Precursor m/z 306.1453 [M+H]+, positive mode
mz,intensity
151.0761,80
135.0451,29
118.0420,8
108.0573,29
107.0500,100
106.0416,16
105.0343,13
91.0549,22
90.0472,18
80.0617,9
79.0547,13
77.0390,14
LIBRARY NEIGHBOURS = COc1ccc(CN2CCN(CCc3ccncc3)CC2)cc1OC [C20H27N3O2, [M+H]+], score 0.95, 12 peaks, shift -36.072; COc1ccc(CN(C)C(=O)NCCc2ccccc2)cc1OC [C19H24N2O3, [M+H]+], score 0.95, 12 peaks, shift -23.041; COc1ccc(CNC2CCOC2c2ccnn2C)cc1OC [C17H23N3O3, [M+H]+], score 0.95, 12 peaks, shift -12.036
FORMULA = C15H19N3O4
DIAGNOSTIC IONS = 107.0500 = hydroxybenzyl; 91.0549 = benzyl/tropylium; 77.0390 = phenyl
SMILES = COc1ccc(CCC(=O)NCc2nc(C)no2)cc1OC
INSTRUMENT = Bruker timsTOF Pro 2
COLLISION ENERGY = 60 eV
CCS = 162.6
